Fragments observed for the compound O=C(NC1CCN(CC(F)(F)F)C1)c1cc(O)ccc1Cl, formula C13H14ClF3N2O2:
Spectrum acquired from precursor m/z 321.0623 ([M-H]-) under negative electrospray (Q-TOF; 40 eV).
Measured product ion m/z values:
strong (>30%): 92.027 201.067 [C11H9N2O2-]
medium (5-30%): 107.024 118.029 [C7H4NO-] 126.995 133.017 145.053 158.060 [C10H8NO-] 159.034 160.040 [C9H6NO2-] 174.056 [C10H8NO2-] 183.055 [C11H7N2O-] 225.067 245.073 [C13H10FN2O2-] 257.092 [C12H12F3N2O-] 265.080 [C13H11F2N2O2-] 285.085 [C13H12F3N2O2-] 321.063 [C13H13ClF3N2O2-]
CCS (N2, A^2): 174.1
